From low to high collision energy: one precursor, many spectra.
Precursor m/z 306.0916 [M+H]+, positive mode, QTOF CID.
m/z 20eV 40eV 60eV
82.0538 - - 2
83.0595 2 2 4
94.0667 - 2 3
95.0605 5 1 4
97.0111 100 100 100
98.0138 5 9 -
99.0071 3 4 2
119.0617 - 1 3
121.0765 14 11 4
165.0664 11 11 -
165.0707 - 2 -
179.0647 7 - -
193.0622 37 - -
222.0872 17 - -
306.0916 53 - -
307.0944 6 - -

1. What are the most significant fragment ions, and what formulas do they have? 222.0872 C10H12N3O3+; 193.0622 C9H9N2O3+; 165.0664 C8H9N2O2+; 121.0765 C7H9N2+; 97.0111 C5H5S+
2. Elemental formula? C14H15N3O3S
3. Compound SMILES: Cn1cc(C2C(C(=O)O)CC(=O)N2Cc2ccsc2)cn1
